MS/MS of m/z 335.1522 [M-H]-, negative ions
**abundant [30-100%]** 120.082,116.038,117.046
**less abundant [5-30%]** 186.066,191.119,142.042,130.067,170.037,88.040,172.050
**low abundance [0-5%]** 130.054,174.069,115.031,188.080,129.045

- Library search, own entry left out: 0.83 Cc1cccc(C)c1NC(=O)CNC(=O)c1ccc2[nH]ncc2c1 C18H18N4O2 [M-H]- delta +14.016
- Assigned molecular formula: C19H20N4O2
- Annotation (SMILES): CCc1ccccc1NC(=O)CN(C)C(=O)c1ccc2[nH]cnc2c1
- Which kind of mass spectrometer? Bruker timsTOF Pro 2
- Energy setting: 60 eV
- CCS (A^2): 185.0
